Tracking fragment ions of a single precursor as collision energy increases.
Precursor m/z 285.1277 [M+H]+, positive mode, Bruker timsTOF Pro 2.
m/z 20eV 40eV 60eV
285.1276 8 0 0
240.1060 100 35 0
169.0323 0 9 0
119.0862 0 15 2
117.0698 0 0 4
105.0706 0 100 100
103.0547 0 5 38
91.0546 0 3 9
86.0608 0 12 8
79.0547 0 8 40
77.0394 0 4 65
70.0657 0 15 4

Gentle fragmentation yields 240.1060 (C12H18NO2S+) as the main ion, while stronger fragmentation makes 105.0706 (C8H9+) the main ion.
Which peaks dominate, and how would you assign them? 240.1060 C12H18NO2S+, 105.0706 C8H9+, 103.0547 C8H7+, 86.0608 C4H8NO+, 77.0394 C6H5+, 70.0657 C4H8N+
Neutral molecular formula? C13H20N2O3S
Q: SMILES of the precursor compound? Cc1ccc(C)c(S(=O)(=O)CCN(C)CC(N)=O)c1
